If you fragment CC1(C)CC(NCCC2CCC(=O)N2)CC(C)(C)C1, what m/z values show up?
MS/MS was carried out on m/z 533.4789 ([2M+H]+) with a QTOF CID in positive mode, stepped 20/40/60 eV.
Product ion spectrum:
267.2438, 100 <C16H31N2O+>; 129.1025, 29 <C6H13N2O+>; 83.0866, 6 <C6H11+>; 112.0778, 5 <C6H10NO+>
Ion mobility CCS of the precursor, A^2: 237.1
